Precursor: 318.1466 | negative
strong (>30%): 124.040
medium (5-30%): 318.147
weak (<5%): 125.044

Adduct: [M-H]-
Formula: C16H21N3O4
Fragments: 124.040 C6H6NO2-
Rdbe: 8
Smiles: Cc1cc(O)cc(=O)n1CCC(=O)N1CCCC2C(=O)NCC21
Instrument: Bruker timsTOF Pro 2
Collision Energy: 20 eV
Ccs: 173.6
